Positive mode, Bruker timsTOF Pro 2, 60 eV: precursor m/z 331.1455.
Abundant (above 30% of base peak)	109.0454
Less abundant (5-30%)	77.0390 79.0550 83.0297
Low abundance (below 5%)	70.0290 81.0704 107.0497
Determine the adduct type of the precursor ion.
[M+H]+
Molecular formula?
C18H19FN2O3
Please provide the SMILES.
CC(C(=O)NCc1ccc(F)cc1)N1C(=O)C2CC=CCC2C1=O
